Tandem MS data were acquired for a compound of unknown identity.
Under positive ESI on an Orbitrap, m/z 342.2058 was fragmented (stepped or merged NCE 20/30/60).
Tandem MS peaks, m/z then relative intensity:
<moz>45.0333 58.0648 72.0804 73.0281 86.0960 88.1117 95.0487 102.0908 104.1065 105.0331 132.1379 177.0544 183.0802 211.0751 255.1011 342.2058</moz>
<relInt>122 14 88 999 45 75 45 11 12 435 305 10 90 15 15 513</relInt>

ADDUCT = [M]+
PRECURSOR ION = C21H28NO3+
FRAGMENTS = 183.0802 C13H11O+, 132.1379 C7H18NO+, 105.0331 C7H5O+, 73.0281 C3H5O2+, 45.0333 C2H5O+
FORMULA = C21H28NO3+
CLASS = Benzenoids > Benzene and substituted derivatives > Diphenylmethanes
NAME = Methylbenactyzium
SMILES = CC[N+](C)(CC)CCOC(=O)C(O)(c1ccccc1)c1ccccc1
